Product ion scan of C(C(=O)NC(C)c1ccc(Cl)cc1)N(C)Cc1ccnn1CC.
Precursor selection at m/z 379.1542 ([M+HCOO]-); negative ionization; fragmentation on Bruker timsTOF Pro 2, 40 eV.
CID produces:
84.0456 = 55 = C4H6NO-; 112.0058 = 35; 153.0453 = 56; 160.0754 = 85 = C10H10NO-; 178.0431 = 76 = C10H9ClN-; 180.0232 = 45 = C9H7ClNO-; 181.0300 = 129; 196.0539 = 999 = C10H11ClNO-; 223.0634 = 247; 224.0726 = 74; 225.0797 = 238 = C11H14ClN2O-; 318.1252 = 38; 333.1498 = 738 = C17H22ClN4O-
Ion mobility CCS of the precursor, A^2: 190.3
